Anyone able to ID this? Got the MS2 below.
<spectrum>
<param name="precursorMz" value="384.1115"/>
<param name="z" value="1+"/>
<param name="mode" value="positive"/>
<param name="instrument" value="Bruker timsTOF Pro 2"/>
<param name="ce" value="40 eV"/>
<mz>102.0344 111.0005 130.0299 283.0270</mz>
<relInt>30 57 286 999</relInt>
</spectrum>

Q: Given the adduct [M+H]+, what is the neutral mass? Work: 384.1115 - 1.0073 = 383.1042 Da.
Elemental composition C20H18ClN3O3 (+1.4 ppm, RDBE 13), picked from 142 formulas within 10 ppm.
Interpreting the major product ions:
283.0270 C15H8ClN2O2+, loss of C5H11NO
130.0299 C8H4NO+, loss of C12H15ClN2O2
111.0005 C6H4Cl+, loss of C14H15N3O3
102.0344 C7H4N+, loss of C13H15ClN2O3
Portions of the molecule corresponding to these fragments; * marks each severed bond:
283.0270 *C(=O)c1ccccc1-c1nc(-c2cccc(Cl)c2)no1
111.0005 *c1cccc(Cl)c1
Solution: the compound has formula C20H18ClN3O3 and SMILES O=C(c1ccccc1-c1nc(-c2cccc(Cl)c2)no1)N1CCCC(O)C1.
